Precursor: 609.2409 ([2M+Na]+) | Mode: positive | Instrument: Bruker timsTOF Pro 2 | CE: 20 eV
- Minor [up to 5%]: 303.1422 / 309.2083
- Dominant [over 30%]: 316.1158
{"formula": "C15H19NO5"}
